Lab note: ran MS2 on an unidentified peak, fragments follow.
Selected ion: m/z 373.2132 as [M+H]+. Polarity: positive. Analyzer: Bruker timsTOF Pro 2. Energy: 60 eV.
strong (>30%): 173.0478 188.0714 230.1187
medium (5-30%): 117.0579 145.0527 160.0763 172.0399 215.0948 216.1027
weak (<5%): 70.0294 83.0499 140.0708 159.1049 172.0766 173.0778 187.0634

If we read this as [M+H]+, the neutral should be 373.2132 - 1.0073 = 372.2059 Da.
Exam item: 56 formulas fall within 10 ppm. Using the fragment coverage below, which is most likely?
C12H30FN6O4P +2.4 ppm, 60%
C21H28N2O4 +2.7 ppm, 97%
C14H25FN8O3 +6.9 ppm, 39%
C16H26F2N6O2 -7.0 ppm, 40%
Final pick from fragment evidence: C21H28N2O4, at +2.7 ppm, RDBE 9.
Product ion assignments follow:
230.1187 C14H16NO2+, loss of C7H13NO2
216.1027 C13H14NO2+, loss of C8H15NO2
215.0948 C13H13NO2+, loss of C8H16NO2
188.0714 C11H10NO2+, loss of C10H19NO2
160.0763 C10H10NO+, loss of C11H19NO3
Matched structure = 6-(5-methoxy-2-methyl-1-propyl-1H-indole-3-carbonyl)-2,9-dioxa-6-azaspiro[4.5]decane, C21H28N2O4, CCCn1c(C)c(C(=O)N2CCOCC23CCOC3)c2cc(OC)ccc21
